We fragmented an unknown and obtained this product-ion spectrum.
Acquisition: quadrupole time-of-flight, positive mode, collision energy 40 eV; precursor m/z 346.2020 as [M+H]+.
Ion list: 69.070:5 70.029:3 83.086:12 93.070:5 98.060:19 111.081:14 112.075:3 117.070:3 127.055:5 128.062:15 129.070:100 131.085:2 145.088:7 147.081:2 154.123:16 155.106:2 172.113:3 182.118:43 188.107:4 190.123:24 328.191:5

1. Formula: C20H27NO4
2. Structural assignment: C(CC(=O)O)(CC(C)C)C(=O)N1CCOC2(CCc3ccccc32)C1
